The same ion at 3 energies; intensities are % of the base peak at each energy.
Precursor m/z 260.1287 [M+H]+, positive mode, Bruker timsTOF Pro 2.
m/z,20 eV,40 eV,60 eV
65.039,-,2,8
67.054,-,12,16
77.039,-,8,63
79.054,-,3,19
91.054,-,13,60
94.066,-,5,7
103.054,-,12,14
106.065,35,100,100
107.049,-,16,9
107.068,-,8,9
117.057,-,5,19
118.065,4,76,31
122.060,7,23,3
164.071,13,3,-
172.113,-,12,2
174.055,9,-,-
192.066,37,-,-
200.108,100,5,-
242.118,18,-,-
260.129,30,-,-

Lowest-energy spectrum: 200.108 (C13H14NO+) on top. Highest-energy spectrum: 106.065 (C7H8N+) on top.
Q: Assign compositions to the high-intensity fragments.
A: 242.118 C15H16NO2+; 200.108 C13H14NO+; 192.066 C10H10NO3+; 172.113 C12H14N+; 164.071 C9H10NO2+; 122.060 C7H8NO+; 118.065 C8H8N+; 117.057 C8H7N+
Q: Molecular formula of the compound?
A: C15H17NO3
Q: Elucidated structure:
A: O=C(O)CCc1ccc(NC(=O)C2CC=CC2)cc1
